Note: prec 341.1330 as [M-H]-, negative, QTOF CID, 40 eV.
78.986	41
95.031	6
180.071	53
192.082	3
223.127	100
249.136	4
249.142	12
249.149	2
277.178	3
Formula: C16H23FN2O3S
Groups: amide; sulfone; tertiary amine; benzene ring; aryl fluoride
Smiles: CC(C)C(NC(=O)CN1CCS(=O)(=O)CC1)c1ccc(F)cc1
Name: 2-(1,1-dioxo-1lambda6-thiomorpholin-4-yl)-N-[1-(4-fluorophenyl)-2-methylpropyl]acetamide
